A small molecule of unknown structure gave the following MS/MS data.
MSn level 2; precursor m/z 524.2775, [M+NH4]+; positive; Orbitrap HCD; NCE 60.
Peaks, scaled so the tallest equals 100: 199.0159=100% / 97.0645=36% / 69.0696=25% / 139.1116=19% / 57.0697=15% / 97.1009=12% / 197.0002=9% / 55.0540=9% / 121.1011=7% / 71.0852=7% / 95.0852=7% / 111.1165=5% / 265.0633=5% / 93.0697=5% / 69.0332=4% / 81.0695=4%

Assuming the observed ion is [M+NH4]+, M is 524.2775 - 18.0338 = 506.2437 Da.
Elemental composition C28H39ClO6 (+0.3 ppm, RDBE 9), picked from 126 formulas within 5 ppm.
MS2 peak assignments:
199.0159 C9H8ClO3+, loss of C19H35NO3
197.0002 C9H6ClO3+, loss of C19H37NO3
139.1116 C9H15O+, loss of C19H28ClNO5
121.1011 C9H13+, loss of C19H30ClNO6
97.1009 C7H13+, loss of C21H30ClNO6
97.0645 C6H9O+, loss of C22H34ClNO5
69.0696 C5H9+, loss of C23H34ClNO6; prenyl cation
57.0697 C4H9+, loss of C24H34ClNO6; butyl cation
55.0540 C4H7+, loss of C24H36ClNO6
Structural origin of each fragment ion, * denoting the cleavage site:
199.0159 *Cc1c(O)c(Cl)c(C)c(C=O)c1O
197.0002 *Cc1c(O)c(Cl)c(C)c(C=O)c1O
139.1116 *C1(C)C(C)CCC(=O)C1C
57.0697 *CC(C)C
Best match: Cylindrol A4 (C28H39ClO6), SMILES CC(=CCc1c(O)c(Cl)c(C)c(C=O)c1O)C(CC1(C)C(C)CCC(=O)C1C)OC(=O)CC(C)C
What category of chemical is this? Organooxygen compounds / Carbonyl compounds
